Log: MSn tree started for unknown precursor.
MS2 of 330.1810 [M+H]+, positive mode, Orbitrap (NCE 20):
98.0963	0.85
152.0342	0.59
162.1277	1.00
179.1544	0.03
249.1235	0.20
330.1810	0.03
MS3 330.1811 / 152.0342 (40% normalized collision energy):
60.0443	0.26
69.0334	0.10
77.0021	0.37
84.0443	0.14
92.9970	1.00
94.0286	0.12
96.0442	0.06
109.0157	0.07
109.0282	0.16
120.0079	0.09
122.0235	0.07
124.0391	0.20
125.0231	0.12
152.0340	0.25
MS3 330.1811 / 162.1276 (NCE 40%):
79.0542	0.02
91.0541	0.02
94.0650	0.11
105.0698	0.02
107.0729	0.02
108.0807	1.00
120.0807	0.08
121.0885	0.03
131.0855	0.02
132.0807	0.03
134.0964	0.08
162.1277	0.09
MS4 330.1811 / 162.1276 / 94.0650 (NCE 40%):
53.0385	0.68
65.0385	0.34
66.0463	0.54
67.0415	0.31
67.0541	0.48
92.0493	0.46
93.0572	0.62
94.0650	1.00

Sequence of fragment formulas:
C18H24N3O3+, minus C11H18N2 gives C7H6NO3+
C18H24N3O3+, minus C7H8N2O3 gives C11H16N+, minus C5H8 gives C6H8N+
- Elemental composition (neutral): C18H23N3O3
- Elucidated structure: COc1cc(=O)[nH]cc1C(=O)N1CCCCCC1c1cccn1C
